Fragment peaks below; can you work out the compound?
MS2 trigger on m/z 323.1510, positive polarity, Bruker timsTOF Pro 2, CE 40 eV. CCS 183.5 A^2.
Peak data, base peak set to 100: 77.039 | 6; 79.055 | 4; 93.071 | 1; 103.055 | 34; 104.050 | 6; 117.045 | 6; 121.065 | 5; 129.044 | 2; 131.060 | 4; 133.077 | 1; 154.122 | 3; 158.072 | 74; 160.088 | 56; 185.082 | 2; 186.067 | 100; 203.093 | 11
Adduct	[M+H]+
Formula	C18H18N4O2
Smiles	Cn1cnc(-c2ccc(C(=O)NC(CO)c3ccccc3)cc2)n1
